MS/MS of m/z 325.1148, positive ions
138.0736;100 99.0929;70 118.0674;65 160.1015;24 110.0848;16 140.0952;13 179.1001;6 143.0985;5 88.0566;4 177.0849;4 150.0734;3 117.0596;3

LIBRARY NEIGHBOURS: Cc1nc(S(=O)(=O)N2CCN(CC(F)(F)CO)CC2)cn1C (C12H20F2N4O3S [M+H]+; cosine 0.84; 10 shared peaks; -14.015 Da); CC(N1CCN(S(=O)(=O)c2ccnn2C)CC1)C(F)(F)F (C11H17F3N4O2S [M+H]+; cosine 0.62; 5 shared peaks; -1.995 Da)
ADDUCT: [M+H]+
FORMULA: C11H18F2N4O3S
SMILES: Cn1nccc1S(=O)(=O)N1CCN(CC(F)(F)CO)CC1
INSTRUMENT: Bruker timsTOF Pro 2
COLLISION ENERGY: 40 eV
CCS: 168.1
